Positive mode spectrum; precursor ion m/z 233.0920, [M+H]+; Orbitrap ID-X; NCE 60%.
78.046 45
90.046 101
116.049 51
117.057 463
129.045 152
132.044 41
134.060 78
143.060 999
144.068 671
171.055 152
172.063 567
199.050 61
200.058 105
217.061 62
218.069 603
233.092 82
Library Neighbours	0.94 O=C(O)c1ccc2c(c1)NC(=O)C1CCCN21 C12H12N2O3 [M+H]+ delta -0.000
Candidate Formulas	C12H12N2O3 (-0.3 ppm), C10H14F2N2S (+0.6 ppm), C7H13ClN6O (+3.4 ppm), C6H13N6O2P (+4.2 ppm), C7H15F3N2OS (-4.3 ppm); 7 CHNOPSFCl formulas within 5 ppm
Formula	C12H12N2O3
Fragments	218.069 C11H10N2O3+; 172.063 C10H8N2O+; 171.055 C10H7N2O+; 144.068 C9H8N2+; 143.060 C9H7N2+
Smiles	n1cn(-c2cc(C)ccc2OC)cc1C(=O)O
